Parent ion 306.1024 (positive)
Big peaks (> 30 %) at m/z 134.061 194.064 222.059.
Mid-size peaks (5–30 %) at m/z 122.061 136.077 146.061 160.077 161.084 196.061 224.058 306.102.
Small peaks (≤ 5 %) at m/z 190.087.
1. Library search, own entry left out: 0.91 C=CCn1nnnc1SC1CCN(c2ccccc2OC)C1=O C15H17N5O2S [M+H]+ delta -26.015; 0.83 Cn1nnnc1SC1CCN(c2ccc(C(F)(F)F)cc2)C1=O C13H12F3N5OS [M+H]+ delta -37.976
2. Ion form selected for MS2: [M+H]+
3. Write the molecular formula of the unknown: C13H15N5O2S
4. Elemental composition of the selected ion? C13H16N5O2S+
5. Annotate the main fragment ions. 222.059 C11H12NO2S+; 194.064 C10H12NOS+; 190.087 C11H12NO2+; 160.077 C10H10NO+; 146.061 C9H8NO+; 136.077 C8H10NO+; 134.061 C8H8NO+; 122.061 C7H8NO+
6. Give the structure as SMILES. COc1ccccc1N1CCC(Sc2nnnn2C)C1=O
7. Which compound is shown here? 1-(2-methoxyphenyl)-3-[(1-methyl-1H-1,2,3,4-tetrazol-5-yl)sulfanyl]pyrrolidin-2-one
8. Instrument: Bruker timsTOF Pro 2
9. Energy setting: 20 eV
10. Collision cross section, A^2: 166.1
